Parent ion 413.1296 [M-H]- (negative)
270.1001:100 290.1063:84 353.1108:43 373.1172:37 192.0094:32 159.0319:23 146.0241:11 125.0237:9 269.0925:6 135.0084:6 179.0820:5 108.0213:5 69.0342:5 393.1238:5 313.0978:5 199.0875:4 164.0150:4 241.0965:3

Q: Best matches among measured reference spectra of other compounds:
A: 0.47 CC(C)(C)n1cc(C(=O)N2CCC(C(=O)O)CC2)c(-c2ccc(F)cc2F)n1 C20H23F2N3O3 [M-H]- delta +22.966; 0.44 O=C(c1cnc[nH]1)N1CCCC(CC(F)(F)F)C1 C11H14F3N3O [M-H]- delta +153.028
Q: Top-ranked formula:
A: C17H20F6N2O3
Q: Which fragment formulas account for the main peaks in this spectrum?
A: 393.1238 C17H18F5N2O3-, 373.1172 C17H17F4N2O3-, 353.1108 C17H16F3N2O3-, 313.0978 C12H14F5N2O2-, 69.0342 C4H5O-
Q: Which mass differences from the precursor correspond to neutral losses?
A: FH (hydrogen fluoride) to 393.1238
Q: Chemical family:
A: Benzoic acids and derivatives
Q: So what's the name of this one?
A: flecainide
Q: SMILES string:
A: O=C(NCC1CCCCN1)c1cc(OCC(F)(F)F)ccc1OCC(F)(F)F
Q: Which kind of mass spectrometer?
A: Orbitrap ID-X
Q: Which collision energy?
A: NCE 15/20/60 merged
